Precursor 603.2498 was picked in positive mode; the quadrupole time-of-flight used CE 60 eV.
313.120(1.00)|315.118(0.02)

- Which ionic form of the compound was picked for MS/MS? [2M+Na]+
- Neutral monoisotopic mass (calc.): 290.1300
- Identify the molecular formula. C12H22N2O4S
